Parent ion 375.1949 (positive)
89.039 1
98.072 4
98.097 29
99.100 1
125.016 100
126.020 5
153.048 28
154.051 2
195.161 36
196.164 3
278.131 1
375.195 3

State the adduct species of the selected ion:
[M+H]+
What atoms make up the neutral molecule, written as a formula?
C20H27ClN4O
Fragment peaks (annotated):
195.161 C10H19N4+; 125.016 C7H6Cl+; 98.097 C6H12N+
Which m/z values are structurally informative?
125.016 = chlorobenzyl
Functional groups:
amide; benzene ring; piperidine; aryl chloride
SMILES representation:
Cc1nc(C)n(CC2CCCN(C(=O)C(C)Cc3ccccc3Cl)C2)n1
MS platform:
Bruker timsTOF Pro 2
CE:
40 eV
CCS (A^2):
186.7
